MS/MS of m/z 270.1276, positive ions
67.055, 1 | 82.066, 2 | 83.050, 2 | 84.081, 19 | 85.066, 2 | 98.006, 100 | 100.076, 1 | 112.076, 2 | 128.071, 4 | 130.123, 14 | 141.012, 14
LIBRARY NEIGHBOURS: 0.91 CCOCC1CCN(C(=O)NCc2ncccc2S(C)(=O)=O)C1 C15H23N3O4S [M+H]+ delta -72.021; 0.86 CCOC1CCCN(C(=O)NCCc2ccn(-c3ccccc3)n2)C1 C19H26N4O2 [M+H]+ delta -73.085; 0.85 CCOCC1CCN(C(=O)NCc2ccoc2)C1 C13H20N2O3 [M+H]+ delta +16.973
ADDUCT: [M+H]+
CANDIDATE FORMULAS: C12H19N3O2S (+2.0 ppm), C7H14F3N7O (-3.2 ppm), C9H18ClF2N5 (-5.8 ppm), C14H17F2NO2 (-9.0 ppm); 18 CHNOPSFCl formulas within 10 ppm
FORMULA: C12H19N3O2S
FRAGMENTS: 141.012 C5H5N2OS+, 130.123 C7H16NO+, 128.071 C6H10NO2+, 98.006 C4H4NS+, 84.081 C5H10N+
SMILES: O=C(NCc1nccs1)N1CCC(COCC)C1
INSTRUMENT: Bruker timsTOF Pro 2
COLLISION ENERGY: 40 eV
CCS: 162.9
